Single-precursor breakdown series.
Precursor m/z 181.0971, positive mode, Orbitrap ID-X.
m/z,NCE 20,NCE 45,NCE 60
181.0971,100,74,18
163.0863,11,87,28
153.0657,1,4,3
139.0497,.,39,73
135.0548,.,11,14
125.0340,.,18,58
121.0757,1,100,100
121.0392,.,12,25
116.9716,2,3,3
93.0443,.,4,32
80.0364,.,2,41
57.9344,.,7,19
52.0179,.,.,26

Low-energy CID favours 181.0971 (C9H13N2O2+), whereas high-energy CID favours 121.0757 (C7H9N2+).
Precursor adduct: [M+H]+. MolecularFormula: C9H12N2O2. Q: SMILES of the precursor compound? CC1CCCc2ncc(C(=O)O)n21.
